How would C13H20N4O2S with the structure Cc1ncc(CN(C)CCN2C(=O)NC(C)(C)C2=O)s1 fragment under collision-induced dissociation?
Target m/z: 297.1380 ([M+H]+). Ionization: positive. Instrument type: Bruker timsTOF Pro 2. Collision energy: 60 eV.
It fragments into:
Major, > 30 %: 112.0219 [C5H6NS+] 70.9952
Moderate, 5–30 %: 127.0869 [C6H11N2O+] 68.0498 [C4H6N+]
Minor, ≤ 5 %: 114.0173 84.0444 [C4H6NO+] 112.0761 [C6H10NO+] 85.0109
Ion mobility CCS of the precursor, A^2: 166.8
